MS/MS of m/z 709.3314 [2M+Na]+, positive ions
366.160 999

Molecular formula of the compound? C19H22FN3O2. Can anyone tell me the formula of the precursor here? C38H44F2N6NaO4+. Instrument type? Bruker timsTOF Pro 2. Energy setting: 20 eV.
